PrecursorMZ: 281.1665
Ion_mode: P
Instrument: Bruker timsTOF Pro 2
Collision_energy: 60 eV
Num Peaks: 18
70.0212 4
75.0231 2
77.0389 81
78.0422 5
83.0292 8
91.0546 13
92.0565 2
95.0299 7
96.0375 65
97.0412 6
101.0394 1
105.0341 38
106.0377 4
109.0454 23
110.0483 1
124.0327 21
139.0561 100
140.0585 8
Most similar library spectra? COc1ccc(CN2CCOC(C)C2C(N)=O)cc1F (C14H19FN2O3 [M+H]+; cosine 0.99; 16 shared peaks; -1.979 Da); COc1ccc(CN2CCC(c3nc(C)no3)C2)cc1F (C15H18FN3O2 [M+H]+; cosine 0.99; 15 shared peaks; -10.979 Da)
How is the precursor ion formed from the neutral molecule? [M+H]+
Monoisotopic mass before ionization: 280.1587
Determine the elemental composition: C15H21FN2O2
Any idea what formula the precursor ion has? C15H22FN2O2+
Major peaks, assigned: 139.0561 C8H8FO+; 96.0375 C6H5F+; 77.0389 C6H5+
Can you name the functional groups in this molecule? amide, methoxy, secondary amine, benzene ring, aryl fluoride
Known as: 1-{[(3-fluoro-4-methoxyphenyl)methyl]amino}cyclohexane-1-carboxamide
What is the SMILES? COc1ccc(CNC2(C(N)=O)CCCCC2)cc1F
